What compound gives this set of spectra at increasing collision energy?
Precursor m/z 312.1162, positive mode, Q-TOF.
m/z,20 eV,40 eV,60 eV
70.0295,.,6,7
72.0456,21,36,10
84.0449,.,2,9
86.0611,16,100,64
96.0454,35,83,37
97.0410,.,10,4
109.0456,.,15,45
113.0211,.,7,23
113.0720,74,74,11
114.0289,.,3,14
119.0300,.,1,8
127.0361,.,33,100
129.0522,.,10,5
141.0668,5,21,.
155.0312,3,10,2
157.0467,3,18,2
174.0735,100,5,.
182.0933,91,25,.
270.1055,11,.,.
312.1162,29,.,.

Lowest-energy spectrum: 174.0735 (C8H10F2NO+) on top. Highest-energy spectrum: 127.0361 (C7H5F2+) on top.
1. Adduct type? [M+H]+
2. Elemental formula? C14H15F2N3O3
3. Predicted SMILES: Cc1noc(C)c1NC(=O)NCCOc1ccc(F)c(F)c1
